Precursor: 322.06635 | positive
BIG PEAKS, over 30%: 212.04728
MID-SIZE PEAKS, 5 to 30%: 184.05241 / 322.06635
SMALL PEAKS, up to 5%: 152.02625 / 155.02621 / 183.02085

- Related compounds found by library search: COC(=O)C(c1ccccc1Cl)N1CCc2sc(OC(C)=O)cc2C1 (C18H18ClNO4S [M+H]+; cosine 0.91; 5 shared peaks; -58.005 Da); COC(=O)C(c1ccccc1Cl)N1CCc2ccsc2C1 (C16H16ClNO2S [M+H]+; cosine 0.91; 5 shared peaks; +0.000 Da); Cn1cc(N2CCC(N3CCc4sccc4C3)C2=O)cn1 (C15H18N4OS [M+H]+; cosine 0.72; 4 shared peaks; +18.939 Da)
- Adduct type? [M+H]+
- Monoisotopic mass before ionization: 321.0590
- Chemical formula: C16H16ClNO2S
- Elemental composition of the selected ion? C16H17ClNO2S+
- Annotated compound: clopidogrel
- Any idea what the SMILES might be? COC(=O)C(c1ccccc1Cl)N1CCc2sccc2C1
- MS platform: Orbitrap ID-X
- Collision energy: NCE 20%
